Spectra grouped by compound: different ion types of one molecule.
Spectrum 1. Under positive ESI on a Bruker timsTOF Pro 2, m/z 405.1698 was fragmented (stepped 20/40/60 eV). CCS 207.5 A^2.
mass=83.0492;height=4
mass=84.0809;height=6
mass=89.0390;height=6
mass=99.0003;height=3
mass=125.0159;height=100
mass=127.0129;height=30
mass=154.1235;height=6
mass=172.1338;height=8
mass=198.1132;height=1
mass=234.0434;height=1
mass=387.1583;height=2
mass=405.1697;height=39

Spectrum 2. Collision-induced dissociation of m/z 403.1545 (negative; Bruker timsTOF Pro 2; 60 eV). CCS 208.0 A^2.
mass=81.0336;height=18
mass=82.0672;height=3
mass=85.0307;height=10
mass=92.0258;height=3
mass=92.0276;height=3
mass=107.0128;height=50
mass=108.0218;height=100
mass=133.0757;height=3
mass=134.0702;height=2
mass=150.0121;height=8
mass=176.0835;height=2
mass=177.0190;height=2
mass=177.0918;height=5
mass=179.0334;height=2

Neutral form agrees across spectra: 404.1625 from 405.1698 as [M+H]+, 404.1618 from 403.1545 as [M-H]-.
Q: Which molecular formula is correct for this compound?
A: C20H25ClN4O3
Q: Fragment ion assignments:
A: from the [M-H]- precursor, 92.0258 C4H2N3-; 85.0307 C4H5O2-; 82.0672 C5H8N-; 81.0336 C5H5O-
Q: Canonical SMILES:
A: CC1(C)CN(C(=O)Nc2cnn(Cc3ccc(Cl)cc3)c2)CC2(CCOC2)O1
Q: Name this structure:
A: N-{1-[(4-chlorophenyl)methyl]-1H-pyrazol-4-yl}-7,7-dimethyl-2,6-dioxa-9-azaspiro[4.5]decane-9-carboxamide
